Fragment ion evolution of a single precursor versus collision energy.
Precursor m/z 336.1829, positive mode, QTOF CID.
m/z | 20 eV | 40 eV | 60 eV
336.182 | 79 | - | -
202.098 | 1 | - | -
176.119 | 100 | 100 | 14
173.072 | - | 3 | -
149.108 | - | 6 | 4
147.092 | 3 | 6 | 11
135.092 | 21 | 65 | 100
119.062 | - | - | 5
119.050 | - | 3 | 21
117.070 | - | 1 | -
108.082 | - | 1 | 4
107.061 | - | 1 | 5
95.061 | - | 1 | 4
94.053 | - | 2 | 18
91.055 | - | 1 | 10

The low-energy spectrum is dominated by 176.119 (C10H14N3+), the high-energy spectrum by 135.092 (C8H11N2+).
Selected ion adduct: [M+H]+. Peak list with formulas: 176.119 C10H14N3+; 147.092 C9H11N2+; 135.092 C8H11N2+; 94.053 C5H6N2+. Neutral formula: C19H21N5O. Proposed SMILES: Cc1ccc(-c2nnc(CN3CCc4c(ncn4C4CC4)C3)o2)cc1. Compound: 2-({1-cyclopropyl-1H,4H,5H,6H,7H-imidazo[4,5-c]pyridin-5-yl}methyl)-5-(4-methylphenyl)-1,3,4-oxadiazole.
